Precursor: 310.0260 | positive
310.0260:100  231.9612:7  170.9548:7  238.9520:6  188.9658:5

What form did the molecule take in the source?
[M+H-H2O]+
Which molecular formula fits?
C14H18BrNOS
Report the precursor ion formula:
C14H17BrNS+
Major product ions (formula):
238.9520 C10H8BrS+
In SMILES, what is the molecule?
CCN(CC)CC(O)c1cc2cc(Br)ccc2s1
Instrument:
Orbitrap ID-X
Energy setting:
NCE 20%
